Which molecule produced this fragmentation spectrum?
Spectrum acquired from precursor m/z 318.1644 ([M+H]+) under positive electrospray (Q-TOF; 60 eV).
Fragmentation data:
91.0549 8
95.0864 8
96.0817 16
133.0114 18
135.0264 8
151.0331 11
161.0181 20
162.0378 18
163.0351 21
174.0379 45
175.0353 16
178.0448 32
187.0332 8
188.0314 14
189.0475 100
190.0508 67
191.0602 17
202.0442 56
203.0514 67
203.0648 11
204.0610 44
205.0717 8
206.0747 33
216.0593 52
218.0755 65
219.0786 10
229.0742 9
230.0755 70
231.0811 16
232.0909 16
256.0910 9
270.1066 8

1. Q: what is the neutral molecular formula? C17H23N3OS
2. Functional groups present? alcohol, aniline nitrogen, pyrrolidine, thiophene, pyrimidine
3. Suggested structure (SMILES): CC(C)(O)C1CCCN1c1ncnc2sc3c(c12)CCCC3
